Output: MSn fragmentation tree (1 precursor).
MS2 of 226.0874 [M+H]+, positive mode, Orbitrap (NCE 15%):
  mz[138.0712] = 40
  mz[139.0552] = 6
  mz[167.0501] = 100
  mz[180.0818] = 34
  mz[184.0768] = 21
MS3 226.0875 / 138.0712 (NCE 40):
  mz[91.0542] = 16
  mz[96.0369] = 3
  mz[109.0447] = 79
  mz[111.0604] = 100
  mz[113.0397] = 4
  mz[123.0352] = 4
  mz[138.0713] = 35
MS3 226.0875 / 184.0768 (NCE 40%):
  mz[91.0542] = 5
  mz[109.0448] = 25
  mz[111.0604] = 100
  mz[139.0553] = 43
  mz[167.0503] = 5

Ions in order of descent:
C11H13FNO3+, minus C3H4O3 gives C8H9FN+
C11H13FNO3+, minus C2H2O gives C9H11FNO2+
Q: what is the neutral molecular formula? C11H12FNO3
Deduced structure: CC(=O)NC(C(=O)O)c1ccc(F)c(C)c1
